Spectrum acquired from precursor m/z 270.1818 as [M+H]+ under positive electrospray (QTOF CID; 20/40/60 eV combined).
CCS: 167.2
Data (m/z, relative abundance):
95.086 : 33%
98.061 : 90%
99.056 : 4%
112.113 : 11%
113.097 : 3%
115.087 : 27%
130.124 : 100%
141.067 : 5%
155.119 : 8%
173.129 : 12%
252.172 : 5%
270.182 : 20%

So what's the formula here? C13H23N3O3
Elucidated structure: CN1CC(NC(=O)NCC2CCC(C)(C)O2)CC1=O
